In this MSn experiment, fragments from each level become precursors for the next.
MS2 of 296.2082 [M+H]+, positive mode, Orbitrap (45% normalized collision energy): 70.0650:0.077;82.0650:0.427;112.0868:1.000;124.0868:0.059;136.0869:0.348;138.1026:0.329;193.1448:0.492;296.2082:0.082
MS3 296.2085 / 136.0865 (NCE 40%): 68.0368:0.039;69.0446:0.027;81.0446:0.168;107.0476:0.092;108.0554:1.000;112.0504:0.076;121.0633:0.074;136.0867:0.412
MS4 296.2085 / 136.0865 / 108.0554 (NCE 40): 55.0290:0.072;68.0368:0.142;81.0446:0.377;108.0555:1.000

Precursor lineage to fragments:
C14H26N5O2+, minus C7H16N2O2 gives C7H10N3+, minus C2H4 gives C5H6N3+
1. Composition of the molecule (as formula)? C14H25N5O2
2. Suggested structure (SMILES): N1(c2nccn2CC)CCN(CC(=O)NCCOC)CC1
